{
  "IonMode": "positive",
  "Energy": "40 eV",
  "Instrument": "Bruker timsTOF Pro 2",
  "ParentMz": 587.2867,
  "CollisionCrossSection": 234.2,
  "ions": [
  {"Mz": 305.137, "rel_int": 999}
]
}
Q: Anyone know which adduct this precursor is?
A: [2M+Na]+
Q: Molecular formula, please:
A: C16H18N4O
Q: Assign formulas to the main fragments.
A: 305.137 C16H18N4NaO+
